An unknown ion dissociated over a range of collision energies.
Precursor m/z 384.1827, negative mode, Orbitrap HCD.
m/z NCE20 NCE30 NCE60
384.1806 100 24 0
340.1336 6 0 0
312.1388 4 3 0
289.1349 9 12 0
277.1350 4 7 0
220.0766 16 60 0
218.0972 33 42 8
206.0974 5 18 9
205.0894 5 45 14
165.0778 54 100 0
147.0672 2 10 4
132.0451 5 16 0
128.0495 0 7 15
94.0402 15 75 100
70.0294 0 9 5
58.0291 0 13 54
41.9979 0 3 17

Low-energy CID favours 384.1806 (C23H22N5O-), whereas high-energy CID favours 94.0402 (C4H4N3-).
- Name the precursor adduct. [M-H]-
- Which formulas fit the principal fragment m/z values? 289.1349 C19H17N2O-; 218.0972 C16H12N-; 206.0974 C15H12N-; 205.0894 C15H11N-; 165.0778 C7H9N4O-; 128.0495 C9H6N-; 94.0402 C4H4N3-; 58.0291 C2H4NO-
- Anyone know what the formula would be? C23H23N5O
- Enter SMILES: O=C(CCNc1ncccn1)NCC(c1ccccc1)c1c[nH]c2ccccc12
